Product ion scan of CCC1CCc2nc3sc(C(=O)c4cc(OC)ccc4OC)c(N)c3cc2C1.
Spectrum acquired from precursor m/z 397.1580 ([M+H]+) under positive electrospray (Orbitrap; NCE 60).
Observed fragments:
#mz,Intensity
53.0385,9.8
81.0333,73.1
97.0105,4.3
149.0232,9.9
165.0545,4.6
231.0948,19.8
232.1026,3.4
233.1104,21.9
259.0894,18.0
281.1228,3.0
308.1102,3.4
323.1209,14.7
336.1287,2.7
339.1154,4.5
351.1158,2.5
352.1235,6.0
353.1312,31.0
381.1261,100.0
382.1326,2.3
397.1573,4.1
